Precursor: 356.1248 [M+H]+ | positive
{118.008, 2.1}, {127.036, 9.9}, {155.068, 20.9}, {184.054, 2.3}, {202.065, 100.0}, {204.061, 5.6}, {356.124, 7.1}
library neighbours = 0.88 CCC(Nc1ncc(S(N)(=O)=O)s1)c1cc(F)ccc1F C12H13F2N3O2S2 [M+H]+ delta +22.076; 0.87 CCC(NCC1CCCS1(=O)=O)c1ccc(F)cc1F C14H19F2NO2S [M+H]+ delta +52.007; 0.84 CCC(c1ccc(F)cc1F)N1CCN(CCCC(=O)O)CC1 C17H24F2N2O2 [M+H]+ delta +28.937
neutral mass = 355.1166
formula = C16H19F2N3O2S
fragments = 155.068 C9H9F2+, 127.036 C7H5F2+
name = 3-{[1-(2,4-difluorophenyl)propyl]sulfanyl}-4-[(oxolan-2-yl)methyl]-4,5-dihydro-1H-1,2,4-triazol-5-one
smiles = C1CCOC1Cn1c(SC(CC)c2ccc(F)cc2F)n[nH]c1=O
instrument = Bruker timsTOF Pro 2
collision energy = 20 eV
ccs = 175.8
